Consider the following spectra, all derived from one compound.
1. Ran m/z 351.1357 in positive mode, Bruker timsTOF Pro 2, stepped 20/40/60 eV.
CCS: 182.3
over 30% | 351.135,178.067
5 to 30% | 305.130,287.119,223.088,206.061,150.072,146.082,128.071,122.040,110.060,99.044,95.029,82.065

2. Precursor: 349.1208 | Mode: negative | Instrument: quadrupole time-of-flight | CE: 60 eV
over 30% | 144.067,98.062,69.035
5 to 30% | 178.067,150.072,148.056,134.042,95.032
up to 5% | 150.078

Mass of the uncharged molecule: 350.1284 from 351.1357 as [M+H]+, 350.1281 from 349.1208 as [M-H]-.
formula: C17H19FN2O5
fragments: from the [M-H]- precursor, 150.072 C9H9FN-, 144.067 C6H10NO3-, 134.042 C8H5FN-, 98.062 C5H8NO-, 69.035 C4H5O-
smiles: O=C(C1CCN(c2ccc(F)cc2)C1=O)N1CCC(O)(C(=O)O)CC1
name: 1-[1-(4-fluorophenyl)-2-oxopyrrolidine-3-carbonyl]-4-hydroxypiperidine-4-carboxylic acid
